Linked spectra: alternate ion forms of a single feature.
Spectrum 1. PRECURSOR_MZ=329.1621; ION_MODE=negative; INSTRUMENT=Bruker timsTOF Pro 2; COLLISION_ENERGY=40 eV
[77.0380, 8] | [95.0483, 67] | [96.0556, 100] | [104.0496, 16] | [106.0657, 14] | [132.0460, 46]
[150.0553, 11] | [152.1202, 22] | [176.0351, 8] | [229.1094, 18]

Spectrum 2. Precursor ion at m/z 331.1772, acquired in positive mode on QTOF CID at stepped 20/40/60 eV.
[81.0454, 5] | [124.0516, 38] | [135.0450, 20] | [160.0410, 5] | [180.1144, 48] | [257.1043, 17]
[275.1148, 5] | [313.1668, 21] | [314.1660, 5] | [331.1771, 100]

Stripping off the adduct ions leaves 330.1694 from 329.1621 as [M-H]-; 330.1699 from 331.1772 as [M+H]+.
Candidate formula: C17H22N4O3
Q: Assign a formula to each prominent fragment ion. from the [M+H]+ precursor, 313.1668 C17H21N4O2+, 257.1043 C13H13N4O2+, 180.1144 C9H14N3O+, 135.0450 C8H7O2+, 124.0516 C5H6N3O+
SMILES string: Cc1c(NC(=O)NCc2cccc(C(=O)O)c2)cnn1CC(C)C
